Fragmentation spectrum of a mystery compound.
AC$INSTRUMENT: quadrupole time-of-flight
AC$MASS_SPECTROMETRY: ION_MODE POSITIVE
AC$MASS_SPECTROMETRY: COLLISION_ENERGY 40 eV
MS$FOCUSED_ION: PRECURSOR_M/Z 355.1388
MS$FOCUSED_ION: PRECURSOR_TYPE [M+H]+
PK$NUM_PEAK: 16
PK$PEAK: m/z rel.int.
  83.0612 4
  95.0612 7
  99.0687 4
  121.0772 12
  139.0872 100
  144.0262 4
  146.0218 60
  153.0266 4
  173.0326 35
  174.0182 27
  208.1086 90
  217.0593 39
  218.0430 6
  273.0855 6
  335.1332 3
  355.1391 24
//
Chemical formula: C16H17F3N4O2. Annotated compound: 2-[(4-methyl-1H-pyrazol-1-yl)methyl]-4-[3-(trifluoromethyl)pyridine-2-carbonyl]morpholine. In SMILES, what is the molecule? Cc1cnn(CC2CN(C(=O)c3ncccc3C(F)(F)F)CCO2)c1.
